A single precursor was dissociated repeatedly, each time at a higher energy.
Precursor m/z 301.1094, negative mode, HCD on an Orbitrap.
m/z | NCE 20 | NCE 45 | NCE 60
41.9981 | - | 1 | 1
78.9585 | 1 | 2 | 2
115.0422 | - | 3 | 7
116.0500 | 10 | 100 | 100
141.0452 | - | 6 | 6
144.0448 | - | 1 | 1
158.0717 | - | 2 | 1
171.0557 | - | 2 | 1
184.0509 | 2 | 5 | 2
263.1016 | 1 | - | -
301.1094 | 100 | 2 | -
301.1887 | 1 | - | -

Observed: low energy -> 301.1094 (C18H13N4O-) base peak; high energy -> 116.0500 (C8H6N-) base peak.
{"adduct": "[M-H]-", "fragments": "116.0500 C8H6N-", "formula": "C18H14N4O", "smiles": "O=C(Nc1cn[nH]c1-c1ccccc1)c1ccc2[nH]ccc2c1"}
